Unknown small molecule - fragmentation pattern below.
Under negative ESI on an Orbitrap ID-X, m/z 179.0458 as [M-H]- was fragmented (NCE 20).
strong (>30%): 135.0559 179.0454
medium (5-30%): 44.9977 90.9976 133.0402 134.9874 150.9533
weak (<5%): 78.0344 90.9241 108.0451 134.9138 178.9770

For [M-H]- the neutral molecule weighs 179.0458 + 1.0073 = 180.0531.
2 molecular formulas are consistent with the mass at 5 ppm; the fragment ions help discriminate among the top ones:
C6H10F2N2S -1.1 ppm, 3%
C8H8N2O3 -2.3 ppm, 75%
Result: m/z 135.0559 explained (C7H7N2O-, C8H8N2O3); not explained (C6H10F2N2S).
We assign C8H8N2O3, which fits the MS/MS peaks best (-2.3 ppm; RDBE = 6).
Fragment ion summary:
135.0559 C7H7N2O-, loss of carbon dioxide (CO2)
133.0402 C7H5N2O-, loss of formic acid (or H2O + CO) (CH2O2)
108.0451 C6H6NO-, loss of C2HNO2
78.0344 C5H4N-, loss of C3H3NO3
44.9977 CHO2-, loss of C7H6N2O
Hit: Nicotinuric acid, C8H8N2O3, O=C(O)CNC(=O)c1cccnc1
